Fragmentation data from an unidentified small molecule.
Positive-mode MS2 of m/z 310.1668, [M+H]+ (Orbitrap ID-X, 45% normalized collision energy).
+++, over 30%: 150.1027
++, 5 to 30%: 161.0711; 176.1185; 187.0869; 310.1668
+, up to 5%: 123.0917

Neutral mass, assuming [M+H]+: 310.1668 - 1.0073 = 309.1595 Da.
11 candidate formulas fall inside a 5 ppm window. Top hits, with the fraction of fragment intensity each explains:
C9H21ClFN9 +0.9 ppm, 33%
C17H19N5O +1.8 ppm, 100%
C14H20FN5O2 -1.9 ppm, 100%
C15H24N3O2P -3.5 ppm, 100%
C16H24ClN3O -4.1 ppm, 93%
Tied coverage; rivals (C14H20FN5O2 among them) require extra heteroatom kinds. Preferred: C17H19N5O, +1.8 ppm, RDBE 11.
With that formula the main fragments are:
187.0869 C11H11N2O+, loss of C6H9N3
176.1185 C10H14N3+, loss of C7H6N2O
161.0711 C9H9N2O+, loss of C8H11N3
150.1027 C8H12N3+, loss of C9H8N2O
Substructure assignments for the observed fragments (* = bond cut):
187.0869 *CCN(CC*)c1nc2ccccc2o1
176.1185 *CCN(CC*)c1ncnc(C)c1C
Record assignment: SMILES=Cc1ncnc(N2CCN(c3nc4ccccc4o3)CC2)c1C; formula=C17H19N5O
